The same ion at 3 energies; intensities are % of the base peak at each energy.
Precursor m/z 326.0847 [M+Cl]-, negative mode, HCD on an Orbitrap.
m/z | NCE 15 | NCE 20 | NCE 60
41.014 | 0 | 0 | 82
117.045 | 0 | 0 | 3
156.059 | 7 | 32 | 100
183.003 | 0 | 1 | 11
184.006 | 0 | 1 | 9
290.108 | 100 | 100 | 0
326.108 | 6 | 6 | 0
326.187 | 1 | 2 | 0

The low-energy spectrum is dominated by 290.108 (C13H16N5OS-), the high-energy spectrum by 156.059 (C6H10N3S-).
Exercise: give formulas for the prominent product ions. 290.108 C13H16N5OS-; 156.059 C6H10N3S-; 41.014 CHN2-
Which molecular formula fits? C13H17N5OS
Propose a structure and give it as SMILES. CC(C)(C)c1nsc(NC(=O)NCc2cccnc2)n1
Can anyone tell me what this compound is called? 3-(3-tert-butyl-1,2,4-thiadiazol-5-yl)-1-[(pyridin-3-yl)methyl]urea
